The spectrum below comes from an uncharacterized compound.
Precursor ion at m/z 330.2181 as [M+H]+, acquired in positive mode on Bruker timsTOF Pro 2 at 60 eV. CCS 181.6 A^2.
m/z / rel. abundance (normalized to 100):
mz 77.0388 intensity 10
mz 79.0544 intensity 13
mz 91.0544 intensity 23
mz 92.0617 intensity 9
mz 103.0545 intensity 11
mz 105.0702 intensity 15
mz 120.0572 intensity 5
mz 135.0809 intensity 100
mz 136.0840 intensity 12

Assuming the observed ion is [M+H]+, M is 330.2181 - 1.0073 = 329.2108 Da.
formula_candidates=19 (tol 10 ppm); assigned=C19H27N3O2; error=+1.5 ppm; rdbe=8
My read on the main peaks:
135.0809 C9H11O+, loss of C10H17N3O
120.0572 C6H6N3+, loss of C13H22O2
105.0702 C8H9+, loss of C11H19N3O2
103.0545 C8H7+, loss of C11H21N3O2
91.0544 C7H7+, loss of C12H21N3O2; benzyl/tropylium
79.0544 C6H7+, loss of C13H21N3O2
77.0388 C6H5+, loss of C13H23N3O2; phenyl
Substructures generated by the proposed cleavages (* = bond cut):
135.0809 *Cc1ccc(OC)cc1C
105.0702 *Cc1ccc(*)cc1C
103.0545 *Cc1ccc(*)cc1C
91.0544 *c1ccc(*)c(C)c1
Which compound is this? 1-[(4-methoxy-2-methylphenyl)methyl]-3-[5-(propan-2-yl)-1,2,4-oxadiazol-3-yl]piperidine, C19H27N3O2, SMILES COc1ccc(CN2CCCC(c3noc(C(C)C)n3)C2)c(C)c1.
